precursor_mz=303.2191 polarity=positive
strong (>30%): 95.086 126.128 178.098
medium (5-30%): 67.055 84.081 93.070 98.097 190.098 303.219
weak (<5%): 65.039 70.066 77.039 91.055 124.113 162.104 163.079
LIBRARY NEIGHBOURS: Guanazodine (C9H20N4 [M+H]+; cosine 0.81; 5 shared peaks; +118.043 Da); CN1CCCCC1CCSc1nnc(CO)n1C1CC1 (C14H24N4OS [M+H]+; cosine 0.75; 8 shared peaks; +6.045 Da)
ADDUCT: [M+H]+
CANDIDATE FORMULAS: C14H27FN4O2 (+0.1 ppm), C17H26N4O (+3.8 ppm), C17H34S2 (+5.4 ppm), C10H23FN10 (+8.9 ppm); 9 CHNOPSFCl formulas within 10 ppm
FORMULA: C17H26N4O
DIAGNOSTIC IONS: 84.081 = tetrahydropyridinium (piperidine type)
SMILES: CCc1nn(CCC2CCCCN2C)c(=O)c(C#N)c1CC
NAME: 5,6-diethyl-2-[2-(1-methylpiperidin-2-yl)ethyl]-3-oxo-2,3-dihydropyridazine-4-carbonitrile
INSTRUMENT: Bruker timsTOF Pro 2
COLLISION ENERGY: 40 eV
CCS: 175.5
